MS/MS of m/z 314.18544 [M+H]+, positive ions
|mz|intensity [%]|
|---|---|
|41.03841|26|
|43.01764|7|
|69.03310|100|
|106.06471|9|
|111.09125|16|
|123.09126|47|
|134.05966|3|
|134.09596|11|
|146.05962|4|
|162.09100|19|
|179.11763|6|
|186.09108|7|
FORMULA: C18H23N3O2
RDBE: 9
SMILES: CC(=O)c1ccc(NC(=O)C(C)Cn2nc(C)c(C)c2C)cc1
INSTRUMENT: Orbitrap ID-X
COLLISION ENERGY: 60% (normalized)
